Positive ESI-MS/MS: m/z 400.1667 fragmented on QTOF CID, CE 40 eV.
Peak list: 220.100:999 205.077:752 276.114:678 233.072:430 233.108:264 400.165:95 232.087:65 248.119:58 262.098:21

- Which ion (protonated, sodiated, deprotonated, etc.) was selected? [M+H]+
- What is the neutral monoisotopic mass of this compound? 399.1583
- What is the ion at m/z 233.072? C15H9N2O+
- Determine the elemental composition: C24H21N3O3
- What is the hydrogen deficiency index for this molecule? 16
- Which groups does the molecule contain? amide, methoxy, benzene ring, pyridine
- Molecular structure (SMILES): COc1ccccc1OCCNC(=O)c1cc(-c2cccnc2)nc2ccccc12
